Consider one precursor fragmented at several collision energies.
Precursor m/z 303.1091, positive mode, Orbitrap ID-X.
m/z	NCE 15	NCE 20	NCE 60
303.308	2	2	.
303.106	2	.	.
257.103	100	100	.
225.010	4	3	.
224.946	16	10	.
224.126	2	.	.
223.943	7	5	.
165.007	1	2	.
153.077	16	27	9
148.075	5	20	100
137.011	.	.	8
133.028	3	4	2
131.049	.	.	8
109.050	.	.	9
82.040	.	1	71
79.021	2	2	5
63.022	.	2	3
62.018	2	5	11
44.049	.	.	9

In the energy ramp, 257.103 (C13H13N4O2+) starts as the base peak and 148.075 (C9H10NO+) ends as it.
{"adduct": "[M+H]+", "fragments": "257.103 C13H13N4O2+, 153.077 C6H9N4O+, 148.075 C9H10NO+, 82.040 C3H4N3+", "formula": "C14H14N4O4", "smiles": "O=C(O)C1c2ccccc2OCCN1C(=O)Cn1nccn1"}
